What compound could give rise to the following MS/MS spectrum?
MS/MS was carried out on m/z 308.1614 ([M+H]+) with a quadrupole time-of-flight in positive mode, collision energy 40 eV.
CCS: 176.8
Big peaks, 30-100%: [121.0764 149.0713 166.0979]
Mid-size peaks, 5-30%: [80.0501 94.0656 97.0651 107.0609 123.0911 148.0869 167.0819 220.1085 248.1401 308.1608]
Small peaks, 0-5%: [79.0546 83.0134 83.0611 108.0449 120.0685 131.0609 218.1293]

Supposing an [M+H]+ ion, M works out to 308.1614 - 1.0073 = 307.1541 Da.
Mass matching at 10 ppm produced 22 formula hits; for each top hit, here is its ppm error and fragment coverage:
C15H21N3O4 +3.0 ppm, 100%
C13H18FN7O -5.1 ppm, 99%
C9H22N7O3P +6.3 ppm, 80%
C15H22ClN5 -7.3 ppm, 87%
C10H19F2N7O2 -8.8 ppm, 80%
Note: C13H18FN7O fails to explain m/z 83.0134, but C15H21N3O4 accounts for it as C4H3O2+.
The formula C15H21N3O4 best accounts for the observed fragments, at +3.0 ppm and RDBE 7.
Assign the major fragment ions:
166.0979 C8H12N3O+, loss of C7H10O3
149.0713 C8H9N2O+, loss of C7H13NO3
121.0764 C7H9N2+, loss of C8H13NO4
107.0609 C6H7N2+, loss of C9H15NO4
94.0656 C6H8N+, loss of C9H14N2O4
Interpreted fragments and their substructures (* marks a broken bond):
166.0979 *NC(=O)C1CC1c1cncn1C
149.0713 *C(=O)C1CC1c1cncn1C
121.0764 *C1CC1c1cncn1C
So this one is rac-2-{3-[(1R,2R)-2-(1-methyl-1H-imidazol-5-yl)cyclopropaneamido]oxan-3-yl}acetic acid, C15H21N3O4, with SMILES Cn1cncc1C1CC1C(=O)NC1(CC(=O)O)CCCOC1.
